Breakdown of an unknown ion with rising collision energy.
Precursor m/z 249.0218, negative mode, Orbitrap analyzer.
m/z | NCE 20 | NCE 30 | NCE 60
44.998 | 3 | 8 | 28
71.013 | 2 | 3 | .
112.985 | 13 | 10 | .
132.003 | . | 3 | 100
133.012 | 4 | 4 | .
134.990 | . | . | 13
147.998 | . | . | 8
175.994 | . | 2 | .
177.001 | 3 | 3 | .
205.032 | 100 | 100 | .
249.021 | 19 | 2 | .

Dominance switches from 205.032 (C11H9O2S-) to 132.003 (C8H4S-) across the collision energy range.
Q: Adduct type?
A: [M-H]-
Q: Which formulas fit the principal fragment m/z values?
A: 205.032 C11H9O2S-; 132.003 C8H4S-; 44.998 CHO2-
Q: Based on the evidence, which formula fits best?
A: C12H10O4S
Q: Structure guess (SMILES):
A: CCOC(=O)c1cc2ccc(C(=O)O)cc2s1
Q: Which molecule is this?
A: BENZO[B]THIOPHENE-2,6-DICARBOXYLIC ACID 2-ETHYL ESTER
